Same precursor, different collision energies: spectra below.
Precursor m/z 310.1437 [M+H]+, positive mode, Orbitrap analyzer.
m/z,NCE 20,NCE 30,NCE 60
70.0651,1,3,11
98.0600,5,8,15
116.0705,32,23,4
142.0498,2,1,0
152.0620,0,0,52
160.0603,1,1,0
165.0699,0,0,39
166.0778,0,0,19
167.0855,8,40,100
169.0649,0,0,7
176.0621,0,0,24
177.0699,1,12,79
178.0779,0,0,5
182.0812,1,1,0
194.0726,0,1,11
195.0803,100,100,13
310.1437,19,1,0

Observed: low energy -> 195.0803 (C14H11O+) base peak; high energy -> 167.0855 (C13H11+) base peak.
Fragments	195.0803 C14H11O+, 194.0726 C14H10O+, 177.0699 C14H9+, 176.0621 C14H8+, 167.0855 C13H11+, 166.0778 C13H10+, 165.0699 C13H9+, 152.0620 C12H8+
Formula	C19H19NO3
Smiles	O=C(O)C1CCN(C(=O)C2CC2c2ccc3ccccc3c2)C1
